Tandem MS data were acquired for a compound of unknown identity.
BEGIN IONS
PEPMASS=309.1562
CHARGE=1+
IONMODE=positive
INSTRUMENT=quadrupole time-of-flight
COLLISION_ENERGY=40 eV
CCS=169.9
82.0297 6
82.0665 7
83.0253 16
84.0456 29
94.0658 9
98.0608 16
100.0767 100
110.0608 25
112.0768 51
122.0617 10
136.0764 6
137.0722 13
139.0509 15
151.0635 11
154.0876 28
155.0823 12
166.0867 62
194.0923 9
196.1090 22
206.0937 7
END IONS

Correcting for [M+H]+, the parent compound comes out at 309.1562 - 1.0073 = 308.1489 Da.
The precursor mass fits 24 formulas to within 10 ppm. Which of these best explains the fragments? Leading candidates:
C14H20N4O4 +1.5 ppm, 100%
C9H21ClN8O2 +4.3 ppm, 85%
C13H23F2N2O2P +7.8 ppm, 94%
C12H19F3N4O2 +9.5 ppm, 98%
The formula C14H20N4O4 best accounts for the observed fragments, at +1.5 ppm and RDBE 7.
Taking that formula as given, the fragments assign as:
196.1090 C9H14N3O2+, loss of C5H7NO2
166.0867 C9H12NO2+, loss of C5H9N3O2
154.0876 C8H12NO2+, loss of C6H9N3O2
112.0768 C6H10NO+, loss of C8H11N3O3
110.0608 C6H8NO+, loss of C8H13N3O3
100.0767 C5H10NO+, loss of C9H11N3O3; methylene-morpholinium
98.0608 C5H8NO+, loss of C9H13N3O3
84.0456 C4H6NO+, loss of C10H15N3O3
83.0253 C3H3N2O+, loss of C11H18N2O3
This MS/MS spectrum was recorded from CC(=O)N1CC(C(=O)N2CCOC(C)C2c2nc(C)no2)C1, which has the formula C14H20N4O4.
